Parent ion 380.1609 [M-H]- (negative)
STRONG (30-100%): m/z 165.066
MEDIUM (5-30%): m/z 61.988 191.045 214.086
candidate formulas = C21H23N3O4 (-1.8 ppm), C21H26ClF2NO (+2.8 ppm), C14H28N3O7P (+4.4 ppm); 39 CHNOPSFCl formulas within 5 ppm
formula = C21H23N3O4
smiles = COc1ccc(C2C(C(=O)NCc3ccncc3)OCC(=O)N2C2CC2)cc1
instrument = Orbitrap ID-X
collision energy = NCE 20%
